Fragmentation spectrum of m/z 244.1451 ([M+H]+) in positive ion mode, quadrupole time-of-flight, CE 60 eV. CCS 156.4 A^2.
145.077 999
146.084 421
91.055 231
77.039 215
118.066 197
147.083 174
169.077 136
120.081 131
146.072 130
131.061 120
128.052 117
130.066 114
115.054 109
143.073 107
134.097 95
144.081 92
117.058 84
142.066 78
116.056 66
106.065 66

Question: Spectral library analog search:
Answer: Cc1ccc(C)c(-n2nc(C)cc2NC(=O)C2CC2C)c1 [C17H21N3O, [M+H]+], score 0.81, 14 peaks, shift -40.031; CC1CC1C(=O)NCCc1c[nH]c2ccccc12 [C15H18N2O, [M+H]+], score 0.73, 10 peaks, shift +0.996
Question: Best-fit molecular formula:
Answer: C14H17N3O
Question: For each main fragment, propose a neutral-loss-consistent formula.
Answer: 169.077 C11H9N2+; 91.055 C7H7+; 77.039 C6H5+
Question: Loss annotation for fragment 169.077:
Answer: C3H9NO
Question: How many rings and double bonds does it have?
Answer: 8
Question: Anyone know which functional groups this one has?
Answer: amide; benzene ring; pyrazole
Question: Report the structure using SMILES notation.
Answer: c1(C)cc(C)ccc1-n1nc(C)cc1NC(C)=O
Question: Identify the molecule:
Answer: N-[1-(2,4-dimethylphenyl)-3-methyl-1H-pyrazol-5-yl]acetamide
